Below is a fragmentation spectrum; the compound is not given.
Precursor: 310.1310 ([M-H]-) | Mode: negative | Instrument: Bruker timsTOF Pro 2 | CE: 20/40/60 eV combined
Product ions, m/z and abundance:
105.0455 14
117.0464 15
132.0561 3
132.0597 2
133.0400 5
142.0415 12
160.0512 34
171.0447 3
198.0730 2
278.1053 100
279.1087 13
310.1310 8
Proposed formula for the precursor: C16H16N5O2-
Fragment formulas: 278.1053 C15H12N5O-, 160.0512 C8H6N3O-, 142.0415 C8H4N3-, 133.0400 C7H5N2O-, 132.0561 C7H6N3-, 117.0464 C7H5N2-, 105.0455 C6H5N2-
NEUTRAL_LOSSES: CH4O (methanol) to 278.1053
Formula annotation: C16H17N5O2
Putative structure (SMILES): COC1CC(c2ncc[nH]2)N(C(=O)c2ccc(C#N)c(C)n2)C1
